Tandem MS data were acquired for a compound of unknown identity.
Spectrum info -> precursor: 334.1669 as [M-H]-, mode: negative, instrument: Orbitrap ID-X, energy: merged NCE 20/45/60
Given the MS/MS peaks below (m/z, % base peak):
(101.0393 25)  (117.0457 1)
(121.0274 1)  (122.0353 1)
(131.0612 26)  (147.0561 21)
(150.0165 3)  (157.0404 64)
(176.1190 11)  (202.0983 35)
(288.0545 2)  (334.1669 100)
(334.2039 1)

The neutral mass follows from [M-H]- as 334.1669 + 1.0073 = 335.1742 Da.
There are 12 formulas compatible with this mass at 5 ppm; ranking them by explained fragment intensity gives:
C19H21N5O -1.3 ppm, 96%
C16H22FN5O2 -4.7 ppm, 96%
C11H23ClFN9 -2.2 ppm, 57%
C14H21F4N5 +2.6 ppm, 33%
C19H29NS2 +0.1 ppm, 13%
Result: C19H21N5O (-1.3 ppm, RDBE 12). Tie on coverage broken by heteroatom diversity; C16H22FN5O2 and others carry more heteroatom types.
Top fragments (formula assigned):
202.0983 C11H12N3O-, loss of C8H8N2
176.1190 C10H14N3-, loss of C9H6N2O
157.0404 C9H5N2O-, loss of C10H15N3
131.0612 C8H7N2-, loss of C11H13N3O
Annotated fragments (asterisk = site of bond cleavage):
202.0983 *C(=O)Nc1cc(C2CC3CCC2C3)[nH]n1
176.1190 *Nc1cc(C2CC3CCC2C3)[nH]n1
157.0404 *C(=O)Cc1[nH]nc2ccccc12
131.0612 *Cc1[nH]nc2ccccc12
Candidate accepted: O=C(Cc1[nH]nc2ccccc12)Nc1cc(C2CC3CCC2C3)[nH]n1, C19H21N5O.
